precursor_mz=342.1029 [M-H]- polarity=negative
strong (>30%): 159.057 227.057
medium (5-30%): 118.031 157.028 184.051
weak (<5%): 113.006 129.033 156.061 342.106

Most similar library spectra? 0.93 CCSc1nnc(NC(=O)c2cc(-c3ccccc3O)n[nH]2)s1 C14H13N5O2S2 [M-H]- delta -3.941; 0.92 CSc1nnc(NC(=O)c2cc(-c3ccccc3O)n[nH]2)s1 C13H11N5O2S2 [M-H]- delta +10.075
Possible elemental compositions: C16H17N5O2S (-0.3 ppm), C14H24Cl2FNO3 (-4.5 ppm), C13H15F6N3O (-5.1 ppm); 66 CHNOPSFCl formulas within 10 ppm
What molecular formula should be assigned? C16H17N5O2S
Index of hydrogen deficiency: 11
Structure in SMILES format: CC(C)Cc1nnc(NC(=O)c2cc(-c3ccccc3O)n[nH]2)s1
Can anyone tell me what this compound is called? 3-(2-hydroxyphenyl)-N-[5-(2-methylpropyl)-1,3,4-thiadiazol-2-yl]-1H-pyrazole-5-carboxamide
Instrument: Bruker timsTOF Pro 2
Energy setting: 40 eV
Collision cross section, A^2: 185.9
